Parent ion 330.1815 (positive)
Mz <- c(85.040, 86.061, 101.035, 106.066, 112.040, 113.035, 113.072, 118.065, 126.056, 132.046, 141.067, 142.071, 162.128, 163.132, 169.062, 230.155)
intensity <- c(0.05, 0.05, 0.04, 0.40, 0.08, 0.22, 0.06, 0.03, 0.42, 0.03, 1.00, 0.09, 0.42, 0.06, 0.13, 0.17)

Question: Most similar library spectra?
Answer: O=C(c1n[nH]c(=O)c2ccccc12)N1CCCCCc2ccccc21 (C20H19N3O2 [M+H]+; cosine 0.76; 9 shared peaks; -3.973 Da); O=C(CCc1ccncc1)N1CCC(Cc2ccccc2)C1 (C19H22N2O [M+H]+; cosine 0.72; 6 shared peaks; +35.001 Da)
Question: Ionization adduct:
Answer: [M+H]+
Question: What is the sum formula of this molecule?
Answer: C18H23N3O3
Question: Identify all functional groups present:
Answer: amide; imide; urea; benzene ring
Question: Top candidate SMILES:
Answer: O=C1CNC(=O)N1CCCC(=O)N1CCCCCc2ccccc21
Question: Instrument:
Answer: Bruker timsTOF Pro 2
Question: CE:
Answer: 40 eV
Question: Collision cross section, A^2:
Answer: 177.7
